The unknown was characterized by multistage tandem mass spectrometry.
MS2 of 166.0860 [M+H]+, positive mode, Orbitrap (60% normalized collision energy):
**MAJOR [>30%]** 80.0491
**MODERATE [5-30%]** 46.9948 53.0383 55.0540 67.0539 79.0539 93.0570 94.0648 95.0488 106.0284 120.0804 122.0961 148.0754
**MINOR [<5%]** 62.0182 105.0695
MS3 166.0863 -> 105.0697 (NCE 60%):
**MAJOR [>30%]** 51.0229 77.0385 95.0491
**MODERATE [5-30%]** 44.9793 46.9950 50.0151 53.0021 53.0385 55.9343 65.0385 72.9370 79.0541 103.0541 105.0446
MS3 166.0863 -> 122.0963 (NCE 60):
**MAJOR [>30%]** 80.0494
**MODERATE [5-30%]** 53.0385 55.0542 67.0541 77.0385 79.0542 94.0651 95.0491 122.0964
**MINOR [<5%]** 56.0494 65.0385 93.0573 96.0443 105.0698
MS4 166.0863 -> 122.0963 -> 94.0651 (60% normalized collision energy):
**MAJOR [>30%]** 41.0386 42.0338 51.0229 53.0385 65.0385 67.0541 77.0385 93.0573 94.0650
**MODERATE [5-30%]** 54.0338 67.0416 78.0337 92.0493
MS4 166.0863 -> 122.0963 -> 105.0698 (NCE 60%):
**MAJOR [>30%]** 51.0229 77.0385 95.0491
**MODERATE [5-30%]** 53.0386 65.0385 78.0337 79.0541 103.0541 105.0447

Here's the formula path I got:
C9H12NO2+ -(CH3NO2)-> C8H9+
C9H12NO2+ -(CO2)-> C8H12N+ -(C2H4)-> C6H8N+
C9H12NO2+ -(CO2)-> C8H12N+ -(H3N)-> C8H9+
Formula: C9H11NO2
Smiles: O=C(O)c1cc2n(c1)CCCC2
